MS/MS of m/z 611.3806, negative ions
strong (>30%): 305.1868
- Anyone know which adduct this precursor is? [2M-H]-
- Deduce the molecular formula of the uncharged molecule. C17H26N2O3
- Elemental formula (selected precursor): C34H51N4O6-
- Instrument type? Bruker timsTOF Pro 2
- Energy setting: 20 eV
- Collision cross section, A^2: 247.3
